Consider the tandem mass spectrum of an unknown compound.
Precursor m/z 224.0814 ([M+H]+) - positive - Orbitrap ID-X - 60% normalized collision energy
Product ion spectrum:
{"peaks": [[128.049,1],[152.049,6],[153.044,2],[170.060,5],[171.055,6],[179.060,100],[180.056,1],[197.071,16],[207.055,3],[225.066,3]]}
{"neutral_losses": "CH3NO (formamide (or NH3 + CO)) to 179.060", "formula": "C13H9N3O", "smiles": "NC(=O)c1cccc2nc3ccccc3nc12", "name": "phenazine-1-carboxamide"}
